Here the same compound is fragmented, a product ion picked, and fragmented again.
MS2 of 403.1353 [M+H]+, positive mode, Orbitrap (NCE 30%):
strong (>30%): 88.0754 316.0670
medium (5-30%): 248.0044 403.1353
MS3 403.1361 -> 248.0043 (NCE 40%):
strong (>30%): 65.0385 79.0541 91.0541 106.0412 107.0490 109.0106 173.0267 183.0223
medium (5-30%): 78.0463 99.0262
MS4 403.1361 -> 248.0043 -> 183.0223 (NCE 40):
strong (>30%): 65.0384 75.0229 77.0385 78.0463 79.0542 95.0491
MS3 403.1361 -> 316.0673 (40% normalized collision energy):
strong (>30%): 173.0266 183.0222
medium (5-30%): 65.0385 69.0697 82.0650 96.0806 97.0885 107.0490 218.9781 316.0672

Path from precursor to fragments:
C17H27N2O5S2+ -(C9H17NO)-> C8H10NO4S2+
C17H27N2O5S2+ -(C4H9NO)-> C13H18NO4S2+
FORMULA	C17H26N2O5S2
SMILES	S(C)(=O)(=O)c1cccc(S(=O)(=O)N2CCC(C)(N3CCOCC3)CC2)c1
